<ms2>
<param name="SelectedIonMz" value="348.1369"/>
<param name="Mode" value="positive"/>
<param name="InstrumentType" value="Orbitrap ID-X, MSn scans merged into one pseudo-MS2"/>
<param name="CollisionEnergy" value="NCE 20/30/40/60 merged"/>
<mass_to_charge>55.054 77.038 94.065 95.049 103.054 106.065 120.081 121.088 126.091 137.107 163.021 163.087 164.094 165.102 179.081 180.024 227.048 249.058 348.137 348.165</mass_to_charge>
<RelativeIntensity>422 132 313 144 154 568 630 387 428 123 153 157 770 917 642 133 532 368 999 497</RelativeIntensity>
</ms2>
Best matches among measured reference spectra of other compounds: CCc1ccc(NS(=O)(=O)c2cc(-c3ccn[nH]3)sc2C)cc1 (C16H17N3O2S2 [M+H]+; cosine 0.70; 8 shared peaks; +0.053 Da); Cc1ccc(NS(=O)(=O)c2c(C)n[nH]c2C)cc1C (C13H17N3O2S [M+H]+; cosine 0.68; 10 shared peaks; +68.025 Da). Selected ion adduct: [M+H]+. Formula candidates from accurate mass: C14H19F2N3O5 (+1.0 ppm), C17H21N3O3S (-2.1 ppm), C9H20ClF2N7O3 (+3.5 ppm); 39 CHNOPSFCl formulas within 5 ppm. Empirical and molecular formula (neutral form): C17H21N3O3S. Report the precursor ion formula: C17H22N3O3S+. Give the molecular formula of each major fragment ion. 227.048 C9H11N2O3S+, 165.102 C9H13N2O+, 164.094 C9H12N2O+, 121.088 C8H11N+, 120.081 C8H10N+, 106.065 C7H8N+, 94.065 C6H8N+, 55.054 C4H7+. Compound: 2-ETHYL-N-(2-ETHYLPHENYL)-1-OXO-1H,2H,3H,4H-PYRROLO[1,2-A]PYRAZINE-7-SULFONAMIDE. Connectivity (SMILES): CCc1ccccc1NS(=O)(=O)c1cc2n(c1)CCN(CC)C2=O.
